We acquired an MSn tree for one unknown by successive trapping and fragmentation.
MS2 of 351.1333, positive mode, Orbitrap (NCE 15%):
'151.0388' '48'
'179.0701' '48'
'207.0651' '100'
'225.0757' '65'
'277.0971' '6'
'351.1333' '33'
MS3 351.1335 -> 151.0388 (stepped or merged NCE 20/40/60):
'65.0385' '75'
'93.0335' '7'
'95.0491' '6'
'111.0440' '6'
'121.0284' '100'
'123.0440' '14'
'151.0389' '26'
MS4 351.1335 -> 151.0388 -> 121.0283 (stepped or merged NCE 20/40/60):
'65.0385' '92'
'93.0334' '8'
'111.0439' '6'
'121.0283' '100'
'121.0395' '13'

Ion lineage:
C20H19N2O4+ -(C12H12N2O)-> C8H7O3+ -(CH2O)-> C7H5O2+
Precursor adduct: [M+H]+. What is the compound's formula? C20H18N2O4. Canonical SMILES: CCOC(=O)COc1ccccc1C(=O)c1cnn(-c2ccccc2)c1.
